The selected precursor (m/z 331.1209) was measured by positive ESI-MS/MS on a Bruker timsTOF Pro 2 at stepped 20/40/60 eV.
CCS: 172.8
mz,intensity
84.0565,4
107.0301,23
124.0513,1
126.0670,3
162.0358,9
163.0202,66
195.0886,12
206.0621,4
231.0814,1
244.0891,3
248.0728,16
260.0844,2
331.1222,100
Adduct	[M+H]+
Formula	C16H15FN4O3
Fragments	248.0728 C13H11FNO3+; 163.0202 C9H4FO2+; 162.0358 C9H5FNO+; 107.0301 C7H4F+; 84.0565 C3H6N3+
Groups	amide, benzene ring, morpholine, furan, aryl fluoride
Smiles	c1cc2oc(C(=O)N3CCOC(c4nncn4C)C3)cc2cc1F
Name	4-(5-fluoro-1-benzofuran-2-carbonyl)-2-(4-methyl-4H-1,2,4-triazol-3-yl)morpholine
